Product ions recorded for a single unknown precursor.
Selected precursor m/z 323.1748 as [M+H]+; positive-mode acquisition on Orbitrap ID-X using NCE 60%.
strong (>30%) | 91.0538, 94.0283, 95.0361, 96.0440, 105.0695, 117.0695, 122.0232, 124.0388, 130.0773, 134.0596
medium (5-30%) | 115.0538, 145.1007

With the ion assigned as [M+H]+, the free molecule has mass 323.1748 - 1.0073 = 322.1675.
Exam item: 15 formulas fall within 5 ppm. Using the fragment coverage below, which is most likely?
C10H20F2N8O2 -0.6 ppm, 70%
C20H22N2O2 -1.9 ppm, 100%
C13H19FN8O +2.9 ppm, 77%
Selected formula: C20H22N2O2 (error -1.9 ppm, RDBE 11).
Reading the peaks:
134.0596 C8H8NO+, loss of C12H15NO
130.0773 C10H10+, loss of C10H13N2O2
124.0388 C6H6NO2+, loss of C14H17N
122.0232 C6H4NO2+, loss of C14H19N
117.0695 C9H9+, loss of C11H14N2O2
105.0695 C8H9+, loss of C12H14N2O2
96.0440 C5H6NO+, loss of C15H17NO
94.0283 C5H4NO+, loss of C15H19NO
91.0538 C7H7+, loss of C13H16N2O2; benzyl/tropylium
Fragment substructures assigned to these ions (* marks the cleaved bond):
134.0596 *C(=O)N(C1CC1)C1CC(*)C1
130.0773 *c1ccccc1C1CC(*)C1
124.0388 *C(=O)c1cncc(O)c1
122.0232 *C(=O)c1cncc(O)c1
The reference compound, Cc1ccccc1C1CC(N(C(=O)c2cncc(O)c2)C2CC2)C1, has the formula C20H22N2O2.
